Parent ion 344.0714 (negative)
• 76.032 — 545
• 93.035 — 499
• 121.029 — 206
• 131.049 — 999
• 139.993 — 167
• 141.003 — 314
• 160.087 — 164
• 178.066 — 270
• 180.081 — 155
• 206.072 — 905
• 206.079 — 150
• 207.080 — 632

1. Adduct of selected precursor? [M-H]-
2. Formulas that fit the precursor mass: C16H15N3O4S (+1.0 ppm), C16H18ClF2NOS (+6.1 ppm), C9H15F3N5O4P (-7.8 ppm), C13H25Cl2NOS2 (+9.3 ppm); 91 CHNOPSFCl formulas within 10 ppm
3. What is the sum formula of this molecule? C16H15N3O4S
4. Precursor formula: C16H14N3O4S-
5. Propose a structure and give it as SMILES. CCn1cc2ccc(NS(=O)(=O)c3ccc(C(=O)O)cc3)cc2n1
6. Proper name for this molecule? 4-[(2-ethyl-2H-indazol-6-yl)sulfamoyl]benzoic acid
7. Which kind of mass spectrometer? Bruker timsTOF Pro 2
8. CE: 60 eV
9. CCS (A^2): 184.6
